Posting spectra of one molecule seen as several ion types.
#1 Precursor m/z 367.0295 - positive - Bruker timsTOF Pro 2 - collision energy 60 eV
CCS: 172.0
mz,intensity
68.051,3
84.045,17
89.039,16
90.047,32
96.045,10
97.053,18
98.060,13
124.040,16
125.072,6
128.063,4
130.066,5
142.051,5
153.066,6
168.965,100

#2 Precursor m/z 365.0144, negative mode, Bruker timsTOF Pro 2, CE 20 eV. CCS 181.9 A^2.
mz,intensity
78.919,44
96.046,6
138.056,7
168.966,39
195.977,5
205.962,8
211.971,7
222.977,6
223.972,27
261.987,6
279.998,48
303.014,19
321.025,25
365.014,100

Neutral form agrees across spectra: 366.0222 from 367.0295 as [M+H]+, 366.0217 from 365.0144 as [M-H]-.
Proposed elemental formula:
C15H15BrN2O4
Annotate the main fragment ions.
from the [M+H]+ precursor, 168.965 C7H6Br+; 97.053 C5H7NO+; 90.047 C7H6+; 89.039 C7H5+; 84.045 C4H6NO+
Inferred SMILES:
Cc1nc(C)c(C(=O)N(CC(=O)O)Cc2cccc(Br)c2)o1
